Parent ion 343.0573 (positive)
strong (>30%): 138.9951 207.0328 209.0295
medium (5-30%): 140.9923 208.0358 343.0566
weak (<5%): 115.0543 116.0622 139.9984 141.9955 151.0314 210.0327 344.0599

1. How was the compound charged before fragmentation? [M+H]+
2. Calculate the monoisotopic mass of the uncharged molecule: 342.0495
3. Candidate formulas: C14H10ClF3N4O (+1.5 ppm), C12H7ClN10O (+2.2 ppm), C13H12ClFN4O4 (-9.0 ppm); 128 CHNOPSFCl formulas within 10 ppm
4. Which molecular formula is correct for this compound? C14H10ClF3N4O
5. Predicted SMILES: CC(c1nnc(-c2cccc(Cl)c2)o1)n1ccc(C(F)(F)F)n1
6. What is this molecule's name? 2-(3-chlorophenyl)-5-{1-[3-(trifluoromethyl)-1H-pyrazol-1-yl]ethyl}-1,3,4-oxadiazole
7. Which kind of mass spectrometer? Bruker timsTOF Pro 2
8. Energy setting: 20 eV
9. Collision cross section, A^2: 176.9
